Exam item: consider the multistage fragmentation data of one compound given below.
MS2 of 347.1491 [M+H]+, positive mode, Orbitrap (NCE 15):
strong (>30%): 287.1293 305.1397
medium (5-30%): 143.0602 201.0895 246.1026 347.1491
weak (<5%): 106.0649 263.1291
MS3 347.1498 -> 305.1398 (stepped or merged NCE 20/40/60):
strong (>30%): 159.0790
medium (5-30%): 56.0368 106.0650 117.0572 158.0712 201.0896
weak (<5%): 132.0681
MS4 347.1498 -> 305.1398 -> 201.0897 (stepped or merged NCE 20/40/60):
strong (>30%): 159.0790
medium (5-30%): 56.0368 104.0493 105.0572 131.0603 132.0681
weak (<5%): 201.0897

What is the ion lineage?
C20H19N4O2+ -(C2H2O)-> C18H17N4O+ -(C7H6N)-> C11H11N3O+
{"formula": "C20H18N4O2", "smiles": "c1cccc(C2N(C(C)=O)c3nc(-c4ccccc4)cn3N2C(C)=O)c1"}
